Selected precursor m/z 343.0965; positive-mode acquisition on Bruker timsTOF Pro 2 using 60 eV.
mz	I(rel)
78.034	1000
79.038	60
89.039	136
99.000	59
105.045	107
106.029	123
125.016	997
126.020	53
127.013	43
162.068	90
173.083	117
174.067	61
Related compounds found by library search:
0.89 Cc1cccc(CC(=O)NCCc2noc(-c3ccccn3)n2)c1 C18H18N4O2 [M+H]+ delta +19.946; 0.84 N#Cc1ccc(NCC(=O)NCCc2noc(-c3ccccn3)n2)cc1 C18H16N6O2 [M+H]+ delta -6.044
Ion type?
[M+H]+
Anyone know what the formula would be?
C17H15ClN4O2
Fragment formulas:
125.016 C7H6Cl+, 89.039 C7H5+, 78.034 C5H4N+
Calc. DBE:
12
Groups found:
amide, benzene ring, pyridine, aryl chloride
Identify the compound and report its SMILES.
n1ccccc1-c1nc(CCNC(=O)Cc2ccccc2Cl)no1
Proposed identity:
2-(2-chlorophenyl)-N-{2-[5-(pyridin-2-yl)-1,2,4-oxadiazol-3-yl]ethyl}acetamide
